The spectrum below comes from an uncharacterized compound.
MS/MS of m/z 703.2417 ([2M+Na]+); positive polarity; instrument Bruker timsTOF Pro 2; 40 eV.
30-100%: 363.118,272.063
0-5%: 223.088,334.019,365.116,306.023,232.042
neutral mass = 340.1279
precursor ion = C32H48N4NaO4S4+
fragments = 223.088 C9H16N2NaOS+
formula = C16H24N2O2S2
smiles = CCC1CN(C(=O)NCCS(=O)Cc2ccccc2)CCS1
